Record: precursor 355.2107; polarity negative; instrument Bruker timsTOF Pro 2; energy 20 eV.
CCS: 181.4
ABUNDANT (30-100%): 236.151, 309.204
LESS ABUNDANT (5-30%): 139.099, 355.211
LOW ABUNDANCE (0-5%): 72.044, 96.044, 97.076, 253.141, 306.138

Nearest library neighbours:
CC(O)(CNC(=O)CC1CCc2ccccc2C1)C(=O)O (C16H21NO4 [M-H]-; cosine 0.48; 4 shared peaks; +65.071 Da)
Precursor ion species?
[M+HCOO]-
Possible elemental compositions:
C16H29F3O2 (+1.7 ppm), C14H26N6O2 (+2.5 ppm), C18H30O4 (-6.2 ppm); 15 CHNOPSFCl formulas within 10 ppm
Top-ranked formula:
C14H26N6O2
Formula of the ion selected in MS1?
C15H27N6O4-
Losses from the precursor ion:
CH2O2 (formic acid from the adduct) to 309.204
Report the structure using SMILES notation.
CNC(=O)CC1(O)CCCN(Cc2nnnn2C(C)(C)C)C1
